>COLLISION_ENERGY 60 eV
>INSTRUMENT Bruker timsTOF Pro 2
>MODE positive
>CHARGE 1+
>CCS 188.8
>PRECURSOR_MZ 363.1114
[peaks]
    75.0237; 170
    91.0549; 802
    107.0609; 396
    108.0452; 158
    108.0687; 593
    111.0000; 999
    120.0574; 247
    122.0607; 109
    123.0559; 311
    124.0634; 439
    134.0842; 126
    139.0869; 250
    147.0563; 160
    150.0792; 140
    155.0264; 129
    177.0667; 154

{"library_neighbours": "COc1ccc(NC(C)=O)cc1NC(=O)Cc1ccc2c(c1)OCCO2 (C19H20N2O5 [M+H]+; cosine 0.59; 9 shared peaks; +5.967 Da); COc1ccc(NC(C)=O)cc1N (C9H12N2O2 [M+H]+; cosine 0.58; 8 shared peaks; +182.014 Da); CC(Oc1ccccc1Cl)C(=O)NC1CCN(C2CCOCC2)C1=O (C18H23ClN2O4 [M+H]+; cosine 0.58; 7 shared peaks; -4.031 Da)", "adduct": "[M+H]+", "candidate_formulas": "C18H19ClN2O4 (+2.2 ppm), C14H17F3N4O2S (+4.7 ppm), C19H17F3N2S (-6.4 ppm), C18H22Cl2F2O (+7.0 ppm), C14H15FN8OS (-8.9 ppm); 115 CHNOPSFCl formulas within 10 ppm", "formula": "C18H19ClN2O4", "fragments": "177.0667 C9H9N2O2+, 150.0792 C8H10N2O+, 139.0869 C7H11N2O+, 111.0000 C6H4Cl+, 108.0687 C6H8N2+, 107.0609 C6H7N2+, 91.0549 C7H7+, 75.0237 C6H3+", "smiles": "COc1ccc(NC(C)=O)cc1NC(=O)C(C)Oc1cccc(Cl)c1"}
